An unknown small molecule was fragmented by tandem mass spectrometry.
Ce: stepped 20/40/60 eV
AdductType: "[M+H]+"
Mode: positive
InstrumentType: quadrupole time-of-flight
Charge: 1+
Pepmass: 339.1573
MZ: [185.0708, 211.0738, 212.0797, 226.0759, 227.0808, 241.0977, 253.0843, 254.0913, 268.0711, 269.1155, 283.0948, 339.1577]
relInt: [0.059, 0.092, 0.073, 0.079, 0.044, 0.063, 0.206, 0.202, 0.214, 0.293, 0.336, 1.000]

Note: [M+H]+ assumed; M = 339.1573 - 1.0073 = 338.1500 Da.
Even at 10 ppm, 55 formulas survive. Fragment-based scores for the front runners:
C15H27ClO6 +1.2 ppm, 85%
C17H18N6O2 +2.7 ppm, 100%
C15H28FO3PS +5.7 ppm, 94%
Fragment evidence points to C17H18N6O2; deviation +2.7 ppm, 12 rings plus double bonds.
Peak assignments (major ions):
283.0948 C13H11N6O2+, loss of C4H8
269.1155 C13H13N6O+, loss of C4H6O
268.0711 C12H8N6O2+, loss of C5H11
253.0843 C12H9N6O+, loss of C5H10O
211.0738 C10H7N6+, loss of C7H12O2
185.0708 C11H9N2O+, loss of C6H10N4O
The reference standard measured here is 3,3,5-trimethyl-7-({1H-pyrazolo[3,4-d]pyrimidin-4-yl}amino)-2,3,4,5-tetrahydro-1,5-benzoxazepin-4-one, C17H18N6O2, CN1C(=O)C(C)(C)COc2ccc(Nc3ncnc4[nH]ncc34)cc21.
